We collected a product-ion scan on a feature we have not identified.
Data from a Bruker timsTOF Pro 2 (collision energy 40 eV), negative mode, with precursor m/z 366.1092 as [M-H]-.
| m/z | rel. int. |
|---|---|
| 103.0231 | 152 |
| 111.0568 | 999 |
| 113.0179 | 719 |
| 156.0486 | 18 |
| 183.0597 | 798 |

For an [M-H]- ion, the uncharged species has mass 366.1092 + 1.0073 = 367.1165 Da.
formula_candidates=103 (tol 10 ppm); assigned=C17H19F2N3O2S; error=-0.3 ppm; rdbe=9
Interpretation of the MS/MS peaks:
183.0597 C8H11N2OS-, loss of C9H7F2NO
113.0179 C4H5N2S-, loss of C13H13F2NO2
Structure: CC(C)C(=O)Nc1nc(CC(=O)NC(C)c2ccc(F)cc2F)cs1 (C17H19F2N3O2S).
